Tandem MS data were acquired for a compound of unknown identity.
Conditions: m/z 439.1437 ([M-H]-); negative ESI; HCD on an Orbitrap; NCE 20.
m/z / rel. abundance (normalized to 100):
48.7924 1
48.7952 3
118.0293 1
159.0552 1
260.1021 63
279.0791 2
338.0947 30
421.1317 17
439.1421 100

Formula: C22H24N4O4S
Smiles: COCCNC(=O)c1c(NC(=O)c2cc(-c3ccccc3O)n[nH]2)sc2c1CCCC2
